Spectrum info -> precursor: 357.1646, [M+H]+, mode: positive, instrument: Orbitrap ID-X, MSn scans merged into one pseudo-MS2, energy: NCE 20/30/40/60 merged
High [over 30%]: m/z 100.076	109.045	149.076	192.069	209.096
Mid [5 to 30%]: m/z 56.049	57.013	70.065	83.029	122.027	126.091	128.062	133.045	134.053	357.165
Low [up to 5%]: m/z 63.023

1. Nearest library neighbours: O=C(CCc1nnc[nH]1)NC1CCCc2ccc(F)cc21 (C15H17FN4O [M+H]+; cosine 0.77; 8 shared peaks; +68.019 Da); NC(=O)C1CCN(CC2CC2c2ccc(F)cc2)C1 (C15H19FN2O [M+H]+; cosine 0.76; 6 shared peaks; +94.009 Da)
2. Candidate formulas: C17H25FN2O3S (+0.9 ppm), C14H23F3N2O5 (+4.0 ppm), C12H21ClN10O (-4.2 ppm); 35 CHNOPSFCl formulas within 5 ppm
3. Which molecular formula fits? C17H25FN2O3S
4. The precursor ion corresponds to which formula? C17H26FN2O3S+
5. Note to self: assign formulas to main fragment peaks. 209.096 C7H17N2O3S+, 192.069 C7H14NO3S+, 149.076 C10H10F+, 122.027 C3H8NO2S+, 109.045 C7H6F+, 100.076 C5H10NO+, 70.065 C4H8N+, 56.049 C3H6N+
6. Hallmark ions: 109.045 = fluorobenzyl; 100.076 = methylene-morpholinium
7. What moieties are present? tertiary amine, sulfonamide, benzene ring, morpholine, aryl fluoride
8. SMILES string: O=S(=O)(CCCN1CCOCC1)NC1CCCc2ccc(F)cc21
